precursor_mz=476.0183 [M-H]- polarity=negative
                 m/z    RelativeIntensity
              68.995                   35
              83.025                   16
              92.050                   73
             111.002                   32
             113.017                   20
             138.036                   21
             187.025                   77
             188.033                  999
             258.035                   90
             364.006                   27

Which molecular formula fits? C15H13F6N3O4S2
Determine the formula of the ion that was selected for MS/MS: C15H12F6N3O4S2-
To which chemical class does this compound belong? Benzene and substituted derivatives / Sulfanilides
Candidate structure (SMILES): FC(F)(F)C(O)(c1ccc(NS(=O)(=O)c2sc(NC(C)=O)nc2C)cc1)C(F)(F)F
Which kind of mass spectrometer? Orbitrap ID-X
CE: NCE 60%
